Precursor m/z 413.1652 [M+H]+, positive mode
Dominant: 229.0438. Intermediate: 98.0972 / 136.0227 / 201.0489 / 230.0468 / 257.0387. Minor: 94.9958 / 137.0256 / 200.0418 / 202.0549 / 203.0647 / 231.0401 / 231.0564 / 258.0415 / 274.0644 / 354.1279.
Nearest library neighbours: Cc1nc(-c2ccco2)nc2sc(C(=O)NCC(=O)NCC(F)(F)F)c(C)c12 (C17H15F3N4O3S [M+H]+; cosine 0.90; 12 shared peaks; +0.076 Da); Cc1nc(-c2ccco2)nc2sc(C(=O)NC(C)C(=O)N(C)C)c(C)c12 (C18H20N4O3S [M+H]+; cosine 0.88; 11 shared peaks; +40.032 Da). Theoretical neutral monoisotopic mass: 412.1569. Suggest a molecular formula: C21H24N4O3S. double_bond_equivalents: 12. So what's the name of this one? 2-(furan-2-yl)-4,5-dimethyl-N-[1-(methylcarbamoyl)cyclohexyl]thieno[2,3-d]pyrimidine-6-carboxamide. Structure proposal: CNC(=O)C1(NC(=O)c2sc3nc(-c4ccco4)nc(C)c3c2C)CCCCC1. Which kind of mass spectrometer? Bruker timsTOF Pro 2. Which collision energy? 60 eV. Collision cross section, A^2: 205.9.
